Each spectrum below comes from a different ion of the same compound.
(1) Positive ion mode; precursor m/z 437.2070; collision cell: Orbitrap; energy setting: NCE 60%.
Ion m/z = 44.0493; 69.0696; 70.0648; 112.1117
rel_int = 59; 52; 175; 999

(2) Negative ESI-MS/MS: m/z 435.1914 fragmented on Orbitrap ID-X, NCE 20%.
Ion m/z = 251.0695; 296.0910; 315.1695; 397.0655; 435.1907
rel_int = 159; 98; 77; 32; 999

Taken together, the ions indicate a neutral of 436.1997 from 437.2070 as [M+H]+, 436.1987 from 435.1914 as [M-H]-.
Question: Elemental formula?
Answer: C25H28N2O5
Question: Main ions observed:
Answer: from the [M-H]- precursor, 296.0910 C17H14NO4-; 251.0695 C16H11O3-
Question: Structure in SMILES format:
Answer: c1(-c2c(NC(=O)CN3CCC(C)CC3)oc3ccccc3c2=O)ccc(OC)c(OC)c1
